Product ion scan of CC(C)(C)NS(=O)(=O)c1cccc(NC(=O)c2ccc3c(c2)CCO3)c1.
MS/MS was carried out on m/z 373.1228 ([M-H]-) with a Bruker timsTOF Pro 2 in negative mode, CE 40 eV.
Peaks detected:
[[119.050, 9][C8H7O-] [171.024, 4][C6H7N2O2S-] [197.002, 3][C7H5N2O3S-] [227.086, 16][C10H15N2O2S-] [236.073, 8][C15H10NO2-] [237.080, 100][C15H11NO2-] [253.066, 9] [293.131, 4] [317.061, 7][C15H13N2O4S-] [373.124, 44][C19H21N2O4S-]]
